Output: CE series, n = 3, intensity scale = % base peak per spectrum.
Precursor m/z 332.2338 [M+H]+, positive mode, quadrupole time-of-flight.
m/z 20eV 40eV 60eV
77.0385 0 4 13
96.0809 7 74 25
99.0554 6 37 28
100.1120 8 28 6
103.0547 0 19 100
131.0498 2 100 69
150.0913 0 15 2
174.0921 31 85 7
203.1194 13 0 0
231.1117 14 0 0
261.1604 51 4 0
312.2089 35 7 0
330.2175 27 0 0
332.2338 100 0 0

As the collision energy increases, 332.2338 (C19H30N3O2+) gives way to 103.0547 (C8H7+) as the dominant ion.
{"formula": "C19H29N3O2", "smiles": "COc1ccc(C)cc1NC(=O)CN1CCCC1CN1CCCC1", "name": "N-(2-methoxy-5-methylphenyl)-2-{2-[(pyrrolidin-1-yl)methyl]pyrrolidin-1-yl}acetamide"}
